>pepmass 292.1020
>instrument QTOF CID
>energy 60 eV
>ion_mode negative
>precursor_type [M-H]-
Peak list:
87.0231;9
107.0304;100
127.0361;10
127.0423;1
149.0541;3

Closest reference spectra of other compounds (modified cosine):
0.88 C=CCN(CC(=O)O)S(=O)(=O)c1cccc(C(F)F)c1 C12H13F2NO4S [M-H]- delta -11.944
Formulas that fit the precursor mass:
C13H13F2N5O (+1.6 ppm), C9H18F3NO6 (+2.2 ppm), C12H23NO3S2 (-9.1 ppm); 25 CHNOPSFCl formulas within 10 ppm
Formula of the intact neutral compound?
C13H13F2N5O
What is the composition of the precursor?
C13H12F2N5O-
Fragment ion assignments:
127.0361 C7H5F2-; 107.0304 C7H4F-; 87.0231 C7H3-
SMILES:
Cc1cc(F)c(C(=O)NC(c2nn[nH]n2)C2CC2)cc1F
Title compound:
N-[cyclopropyl(2H-1,2,3,4-tetrazol-5-yl)methyl]-2,5-difluoro-4-methylbenzamide
